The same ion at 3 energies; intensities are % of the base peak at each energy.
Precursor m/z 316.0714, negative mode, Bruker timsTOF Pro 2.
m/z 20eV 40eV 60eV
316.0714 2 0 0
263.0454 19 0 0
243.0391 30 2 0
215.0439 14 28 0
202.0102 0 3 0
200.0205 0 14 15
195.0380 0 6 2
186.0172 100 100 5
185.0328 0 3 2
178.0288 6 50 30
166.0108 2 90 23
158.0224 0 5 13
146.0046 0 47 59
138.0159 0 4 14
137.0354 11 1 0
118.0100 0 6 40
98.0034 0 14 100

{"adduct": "[M-H]-", "fragments": "263.0454 C10H7F4N2O2-, 243.0391 C10H6F3N2O2-, 215.0439 C9H6F3N2O-, 186.0172 C8H3F3NO-, 178.0288 C7H4F4N-, 166.0108 C8H2F2NO-, 158.0224 C7H3F3N-, 146.0046 C8HFNO-", "formula": "C13H11F4N3O2", "name": "N-(2-cyanoethyl)-N'-[2-fluoro-5-(trifluoromethyl)phenyl]-N-methylethanediamide", "smiles": "CN(CCC#N)C(=O)C(=O)Nc1cc(C(F)(F)F)ccc1F"}
